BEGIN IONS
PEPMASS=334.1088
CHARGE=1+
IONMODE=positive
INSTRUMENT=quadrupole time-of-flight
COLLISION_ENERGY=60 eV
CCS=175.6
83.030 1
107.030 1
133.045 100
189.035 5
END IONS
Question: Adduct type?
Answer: [M+H]+
Question: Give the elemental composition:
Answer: C17H16FNO5
Question: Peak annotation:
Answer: 189.035 C11H6FO2+, 133.045 C9H6F+
Question: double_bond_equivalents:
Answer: 10
Question: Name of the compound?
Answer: 4-[5-(4-fluorophenyl)furan-2-amido]oxane-4-carboxylic acid
Question: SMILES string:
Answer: O=C(NC1(C(=O)O)CCOCC1)c1ccc(-c2ccc(F)cc2)o1
